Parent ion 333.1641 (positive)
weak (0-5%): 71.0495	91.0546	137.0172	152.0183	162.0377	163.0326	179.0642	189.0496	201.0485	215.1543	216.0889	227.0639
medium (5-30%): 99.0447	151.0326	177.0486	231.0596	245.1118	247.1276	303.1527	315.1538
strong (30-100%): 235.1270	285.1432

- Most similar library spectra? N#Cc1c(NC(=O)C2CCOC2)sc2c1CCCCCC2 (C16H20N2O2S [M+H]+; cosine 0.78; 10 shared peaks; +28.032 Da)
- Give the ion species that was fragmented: [M+H]+
- Write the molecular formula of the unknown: C18H24N2O2S
- Composition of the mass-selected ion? C18H25N2O2S+
- What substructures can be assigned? amide; nitrile; thiophene
- Identify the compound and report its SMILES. CC(C)(C)C1CCc2c(sc(NC(=O)C3CCOC3)c2C#N)C1
- Instrument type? Bruker timsTOF Pro 2
- Which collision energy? 40 eV
- Collision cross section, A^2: 192.1
